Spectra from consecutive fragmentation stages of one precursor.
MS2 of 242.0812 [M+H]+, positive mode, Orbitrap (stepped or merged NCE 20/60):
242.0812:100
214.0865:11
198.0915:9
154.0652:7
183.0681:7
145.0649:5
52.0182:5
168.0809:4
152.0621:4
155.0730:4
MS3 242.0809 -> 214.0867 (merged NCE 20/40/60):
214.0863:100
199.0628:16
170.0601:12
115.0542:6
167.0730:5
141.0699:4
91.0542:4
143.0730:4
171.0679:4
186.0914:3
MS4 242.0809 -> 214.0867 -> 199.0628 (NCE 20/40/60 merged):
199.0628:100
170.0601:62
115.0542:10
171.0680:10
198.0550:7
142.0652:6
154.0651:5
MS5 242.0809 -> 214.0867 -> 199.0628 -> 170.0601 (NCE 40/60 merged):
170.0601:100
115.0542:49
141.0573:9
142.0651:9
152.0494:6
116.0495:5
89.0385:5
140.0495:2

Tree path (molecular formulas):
C14H12NO3+ -(CO)-> C13H12NO2+ -(CH3)-> C12H9NO2+ -(CHO)-> C11H8NO+
{"formula": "C14H11NO3", "smiles": "O=C(O)c1cncc(-c2ccc3c(c2)CCO3)c1"}
